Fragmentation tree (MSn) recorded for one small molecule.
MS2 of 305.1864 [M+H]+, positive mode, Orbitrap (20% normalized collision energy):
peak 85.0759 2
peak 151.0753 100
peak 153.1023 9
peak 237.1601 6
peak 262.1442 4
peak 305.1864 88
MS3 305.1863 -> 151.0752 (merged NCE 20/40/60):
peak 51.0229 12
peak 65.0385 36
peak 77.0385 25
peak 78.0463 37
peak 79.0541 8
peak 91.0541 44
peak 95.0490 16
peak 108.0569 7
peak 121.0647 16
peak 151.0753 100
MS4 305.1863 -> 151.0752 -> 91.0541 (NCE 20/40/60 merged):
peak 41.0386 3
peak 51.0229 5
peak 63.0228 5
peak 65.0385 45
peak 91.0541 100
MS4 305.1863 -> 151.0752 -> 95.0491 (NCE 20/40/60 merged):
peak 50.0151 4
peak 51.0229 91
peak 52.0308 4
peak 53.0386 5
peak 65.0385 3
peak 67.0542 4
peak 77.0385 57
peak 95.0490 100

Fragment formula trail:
C17H25N2O3+ -(C8H14N2O)-> C9H11O2+ -(C2H4O2)-> C7H7+
C17H25N2O3+ -(C8H14N2O)-> C9H11O2+ -(C3H4O)-> C6H7O+
1. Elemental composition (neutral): C17H24N2O3
2. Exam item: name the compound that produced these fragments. 1-cyclopropanecarbonyl-4-[(3,5-dimethoxyphenyl)methyl]piperazine
3. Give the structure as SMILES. COc1cc(CN2CCN(C(=O)C3CC3)CC2)cc(OC)c1
